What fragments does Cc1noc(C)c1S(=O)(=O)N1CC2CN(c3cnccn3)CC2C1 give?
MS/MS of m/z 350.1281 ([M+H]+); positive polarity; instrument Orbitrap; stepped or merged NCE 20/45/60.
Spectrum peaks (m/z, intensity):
> 44.049(9)
> 82.065(6)
> 94.065(9)
> 117.996(7)
> 122.071(9)
> 146.071(4)
> 147.079(5)
> 148.087(4)
> 160.087(12)
> 172.087(5)
> 173.095(6)
> 350.128(100)
